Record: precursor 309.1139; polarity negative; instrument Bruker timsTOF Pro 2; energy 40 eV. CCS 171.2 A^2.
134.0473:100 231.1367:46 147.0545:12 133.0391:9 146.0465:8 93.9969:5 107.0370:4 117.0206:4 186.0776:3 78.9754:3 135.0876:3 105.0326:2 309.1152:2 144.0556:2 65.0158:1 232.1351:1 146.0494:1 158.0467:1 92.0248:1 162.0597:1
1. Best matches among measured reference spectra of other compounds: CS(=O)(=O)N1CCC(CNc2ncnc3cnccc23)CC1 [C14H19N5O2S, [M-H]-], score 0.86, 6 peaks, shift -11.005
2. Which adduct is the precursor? [M-H]-
3. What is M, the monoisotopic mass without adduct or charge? 310.1212
4. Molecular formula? C12H18N6O2S
5. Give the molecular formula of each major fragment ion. 231.1367 C11H15N6-; 146.0465 C6H4N5-; 134.0473 C5H4N5-; 117.0206 C5HN4-; 93.9969 CH4NO2S-
6. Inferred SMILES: CS(=O)(=O)N1CCC(CNc2ncnc3[nH]ncc23)CC1
7. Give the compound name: N-[(1-methanesulfonylpiperidin-4-yl)methyl]-1H-pyrazolo[3,4-d]pyrimidin-4-amine
